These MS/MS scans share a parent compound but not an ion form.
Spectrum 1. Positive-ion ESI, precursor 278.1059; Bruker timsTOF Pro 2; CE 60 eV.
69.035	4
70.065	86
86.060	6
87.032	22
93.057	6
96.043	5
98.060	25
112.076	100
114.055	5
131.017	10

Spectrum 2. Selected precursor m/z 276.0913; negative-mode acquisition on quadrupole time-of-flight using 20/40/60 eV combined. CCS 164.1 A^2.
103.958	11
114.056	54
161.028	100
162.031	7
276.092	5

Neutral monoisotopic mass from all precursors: 277.0986 from 278.1059 as [M+H]+, 277.0986 from 276.0913 as [M-H]-.
formula: C11H19NO5S
fragments: from the [M-H]- precursor, 161.028 C6H9O3S-, 114.056 C5H8NO2-, 103.958 C2O3S-
smiles: CC(C)(C)S(=O)(=O)CC(=O)N1CCC(C(=O)O)C1
